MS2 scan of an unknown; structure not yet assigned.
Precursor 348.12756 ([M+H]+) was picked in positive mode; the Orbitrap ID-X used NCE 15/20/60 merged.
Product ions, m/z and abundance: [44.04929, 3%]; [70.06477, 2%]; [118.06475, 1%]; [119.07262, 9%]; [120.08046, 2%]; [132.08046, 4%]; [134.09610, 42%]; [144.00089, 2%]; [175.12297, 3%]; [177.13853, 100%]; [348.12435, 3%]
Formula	C18H19ClFN3O
Smiles	Cc1ccccc1N1CCN(C(=O)Nc2ccc(F)c(Cl)c2)CC1
